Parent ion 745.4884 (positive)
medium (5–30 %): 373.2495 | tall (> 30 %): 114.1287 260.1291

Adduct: [2M+H]+
Formula: C22H32N2O3
Fragments: 373.2495 C22H33N2O3+; 260.1291 C15H18NO3+; 114.1287 C7H16N+
Rdbe: 8
Smiles: O=C(c1ccccc1NC(=O)C1OCCC1C(C)C)N(C)C1CCCCC1
Name: (2R,3R)-N-{2-[cyclohexyl(methyl)carbamoyl]phenyl}-3-(propan-2-yl)oxolane-2-carboxamide
Instrument: Bruker timsTOF Pro 2
Collision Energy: 40 eV
Ccs: 266.4
